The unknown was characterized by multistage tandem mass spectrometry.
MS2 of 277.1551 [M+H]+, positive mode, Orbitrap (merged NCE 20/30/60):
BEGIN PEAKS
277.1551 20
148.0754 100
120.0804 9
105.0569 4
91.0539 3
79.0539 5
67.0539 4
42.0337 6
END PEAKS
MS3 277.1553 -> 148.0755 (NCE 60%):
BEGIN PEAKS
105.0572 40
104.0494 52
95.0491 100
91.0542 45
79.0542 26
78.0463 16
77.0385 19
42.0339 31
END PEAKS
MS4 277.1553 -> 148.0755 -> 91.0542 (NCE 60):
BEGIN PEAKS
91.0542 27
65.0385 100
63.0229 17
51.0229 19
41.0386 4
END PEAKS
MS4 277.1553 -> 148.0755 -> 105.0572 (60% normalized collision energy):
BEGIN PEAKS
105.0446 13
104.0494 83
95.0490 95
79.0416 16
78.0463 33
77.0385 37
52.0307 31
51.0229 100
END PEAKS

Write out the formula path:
C15H21N2O3+ -(C6H11NO2)-> C9H10NO+ -(C2H3NO)-> C7H7+
C15H21N2O3+ -(C6H11NO2)-> C9H10NO+ -(C2H3O)-> C7H7N+
- Based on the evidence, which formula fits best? C15H20N2O3
- Inferred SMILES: CN(C)c1ccc(C(=O)N2CCC(C(=O)O)CC2)cc1
